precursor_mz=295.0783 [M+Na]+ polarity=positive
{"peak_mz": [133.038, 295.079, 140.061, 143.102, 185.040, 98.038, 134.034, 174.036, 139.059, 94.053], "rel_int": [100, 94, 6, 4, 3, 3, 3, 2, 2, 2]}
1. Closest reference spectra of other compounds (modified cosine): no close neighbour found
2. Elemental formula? C11H11F3N4O
3. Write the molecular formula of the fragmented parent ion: C11H11F3N4NaO+
4. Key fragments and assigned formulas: 133.038 C5H6N2NaO+
5. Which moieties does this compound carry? nitrile; urea; pyridine; trifluoromethyl
6. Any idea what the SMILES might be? N#CCCCNC(=O)Nc1cc(C(F)(F)F)ccn1
7. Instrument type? Bruker timsTOF Pro 2
8. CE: stepped 20/40/60 eV
9. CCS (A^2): 169.3
